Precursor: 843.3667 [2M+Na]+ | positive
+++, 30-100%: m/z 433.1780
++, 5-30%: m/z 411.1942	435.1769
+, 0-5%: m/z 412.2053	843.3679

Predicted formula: C20H30N2O5S. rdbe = 7. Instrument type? Bruker timsTOF Pro 2. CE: 20 eV. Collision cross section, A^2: 284.2.
